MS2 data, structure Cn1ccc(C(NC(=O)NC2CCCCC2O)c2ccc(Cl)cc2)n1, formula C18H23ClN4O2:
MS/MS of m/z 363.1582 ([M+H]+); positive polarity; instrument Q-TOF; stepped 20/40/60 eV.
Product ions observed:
strong (>30%): 205.0532 [C11H10ClN2+]
medium (5-30%): 143.0739 155.0606 [C10H7N2+] 164.0265 169.0760 [C11H9N2+] 170.0844 [C11H10N2+]
weak (<5%): 128.0499 129.0576 178.0417 190.0297
CCS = 271.9
